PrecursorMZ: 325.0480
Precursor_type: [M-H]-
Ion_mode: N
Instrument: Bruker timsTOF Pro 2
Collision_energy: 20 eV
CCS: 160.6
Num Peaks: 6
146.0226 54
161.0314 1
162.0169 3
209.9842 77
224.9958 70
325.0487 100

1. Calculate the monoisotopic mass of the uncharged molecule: 326.0548
2. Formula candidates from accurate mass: C11H13F3N2O4S (+1.4 ppm), C8H12ClFN6O5 (+3.4 ppm), C10H11FN8S2 (+6.3 ppm); 100 CHNOPSFCl formulas within 10 ppm
3. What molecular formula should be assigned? C11H13F3N2O4S
4. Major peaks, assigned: 224.9958 C6H4F3N2O2S-; 209.9842 C6H3F3NO2S-; 146.0226 C6H3F3N-
5. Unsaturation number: 5
6. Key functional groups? carboxylic acid; sulfonamide; pyridine; trifluoromethyl
7. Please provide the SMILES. CC(C)C(NS(=O)(=O)c1cccnc1C(F)(F)F)C(=O)O
8. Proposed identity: (2R)-3-methyl-2-[2-(trifluoromethyl)pyridine-3-sulfonamido]butanoic acid
